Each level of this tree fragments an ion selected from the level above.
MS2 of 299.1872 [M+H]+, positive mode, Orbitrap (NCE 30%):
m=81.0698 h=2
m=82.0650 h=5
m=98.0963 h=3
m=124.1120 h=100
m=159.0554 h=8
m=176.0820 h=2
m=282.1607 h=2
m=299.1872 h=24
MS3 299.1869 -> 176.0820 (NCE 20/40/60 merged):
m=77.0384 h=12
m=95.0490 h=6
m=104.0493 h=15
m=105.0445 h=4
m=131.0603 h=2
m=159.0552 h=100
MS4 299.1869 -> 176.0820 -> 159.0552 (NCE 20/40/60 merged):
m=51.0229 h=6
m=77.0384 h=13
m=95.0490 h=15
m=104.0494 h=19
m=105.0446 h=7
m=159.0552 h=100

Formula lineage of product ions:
C17H23N4O+ -(C8H13N)-> C9H10N3O+ -(H3N)-> C9H7N2O+
1. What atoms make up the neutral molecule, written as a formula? C17H22N4O
2. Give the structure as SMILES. Cn1nc(C(=O)NC2CC3CCCC(C2)N3)c2ccccc21
